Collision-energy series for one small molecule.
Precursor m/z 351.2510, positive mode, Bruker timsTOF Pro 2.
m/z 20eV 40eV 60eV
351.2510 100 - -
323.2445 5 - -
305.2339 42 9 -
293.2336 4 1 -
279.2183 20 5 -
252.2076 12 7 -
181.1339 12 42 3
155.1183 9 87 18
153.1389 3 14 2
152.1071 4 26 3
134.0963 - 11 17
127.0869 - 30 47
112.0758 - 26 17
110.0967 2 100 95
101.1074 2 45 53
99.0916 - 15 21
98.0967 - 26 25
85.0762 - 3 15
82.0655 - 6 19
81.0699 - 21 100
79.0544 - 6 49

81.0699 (C6H9+) becomes the base peak at high energy, while 351.2510 (C17H31N6O2+) holds that role at low energy.
1. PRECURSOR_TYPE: [M+H]+
2. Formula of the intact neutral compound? C17H30N6O2
3. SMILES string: CN1CCN(C(=O)CCNC2CCCCC2n2cc(CO)nn2)CC1
